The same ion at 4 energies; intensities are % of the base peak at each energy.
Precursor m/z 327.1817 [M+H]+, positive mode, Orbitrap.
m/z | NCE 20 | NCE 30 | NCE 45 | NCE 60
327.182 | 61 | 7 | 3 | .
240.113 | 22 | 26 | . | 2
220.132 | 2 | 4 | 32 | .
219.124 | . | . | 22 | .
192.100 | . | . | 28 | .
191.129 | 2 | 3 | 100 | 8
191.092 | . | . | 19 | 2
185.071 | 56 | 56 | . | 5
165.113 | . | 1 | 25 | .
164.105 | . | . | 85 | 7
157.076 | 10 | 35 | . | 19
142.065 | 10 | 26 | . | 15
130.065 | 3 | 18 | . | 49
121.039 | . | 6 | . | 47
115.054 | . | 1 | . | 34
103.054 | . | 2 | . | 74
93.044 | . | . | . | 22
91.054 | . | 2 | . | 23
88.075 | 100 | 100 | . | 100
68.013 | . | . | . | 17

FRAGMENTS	240.113 C14H14N3O+, 220.132 C11H16N4O+, 219.124 C11H15N4O+, 192.100 C9H12N4O+, 191.129 C10H15N4+, 191.092 C9H11N4O+, 165.113 C8H13N4+, 164.105 C8H12N4+
FORMULA	C18H22N4O2
SMILES	CCc1nc(C#N)c(NCC(c2ccccc2)N2CCOCC2)o1
